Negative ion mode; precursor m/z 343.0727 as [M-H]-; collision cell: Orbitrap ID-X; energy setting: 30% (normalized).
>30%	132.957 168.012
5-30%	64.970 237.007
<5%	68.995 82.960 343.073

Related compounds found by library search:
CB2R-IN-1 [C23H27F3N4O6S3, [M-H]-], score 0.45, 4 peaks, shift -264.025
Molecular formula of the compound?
C15H15F3N2O2S
Predicted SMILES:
NC(c1ccccc1)C(NS(=O)(=O)C(F)(F)F)c1ccccc1
